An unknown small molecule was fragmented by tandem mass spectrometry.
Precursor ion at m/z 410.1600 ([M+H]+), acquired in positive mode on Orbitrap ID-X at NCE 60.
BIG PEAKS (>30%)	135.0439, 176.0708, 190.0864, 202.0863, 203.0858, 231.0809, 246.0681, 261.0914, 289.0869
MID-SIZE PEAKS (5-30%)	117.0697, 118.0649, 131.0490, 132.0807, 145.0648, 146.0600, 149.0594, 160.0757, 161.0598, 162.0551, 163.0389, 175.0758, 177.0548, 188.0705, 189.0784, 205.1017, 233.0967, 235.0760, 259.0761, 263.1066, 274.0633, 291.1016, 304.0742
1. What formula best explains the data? C23H23NO6
2. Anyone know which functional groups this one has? ester; tertiary amine; benzene ring
3. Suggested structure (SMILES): CC(=O)OC1Cc2cc3c(cc2C2N(C)Cc4c(ccc5c4OCO5)C12C)OCO3
4. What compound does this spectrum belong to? Acetylcorynoline
